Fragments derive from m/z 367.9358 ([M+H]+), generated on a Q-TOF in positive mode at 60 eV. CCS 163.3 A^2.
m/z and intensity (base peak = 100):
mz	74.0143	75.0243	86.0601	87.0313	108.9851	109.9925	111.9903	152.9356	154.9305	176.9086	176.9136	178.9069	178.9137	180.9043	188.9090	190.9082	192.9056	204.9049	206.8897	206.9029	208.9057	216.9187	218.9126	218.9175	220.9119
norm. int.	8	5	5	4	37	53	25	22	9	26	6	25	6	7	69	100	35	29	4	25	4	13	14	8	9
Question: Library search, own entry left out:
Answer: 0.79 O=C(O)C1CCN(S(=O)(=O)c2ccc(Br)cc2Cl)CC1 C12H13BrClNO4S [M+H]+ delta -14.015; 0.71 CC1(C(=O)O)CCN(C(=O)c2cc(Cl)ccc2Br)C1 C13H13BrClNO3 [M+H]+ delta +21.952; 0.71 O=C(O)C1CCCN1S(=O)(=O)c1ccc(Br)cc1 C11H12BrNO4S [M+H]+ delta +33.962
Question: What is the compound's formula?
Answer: C11H11BrClNO4S
Question: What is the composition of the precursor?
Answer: C11H12BrClNO4S+
Question: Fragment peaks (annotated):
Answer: 188.9090 C6H3BrCl+; 108.9851 C6H2Cl+; 86.0601 C4H8NO+; 75.0243 C6H3+; 74.0143 C6H2+
Question: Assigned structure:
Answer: O=C(O)C1CCN(S(=O)(=O)c2ccc(Br)cc2Cl)C1
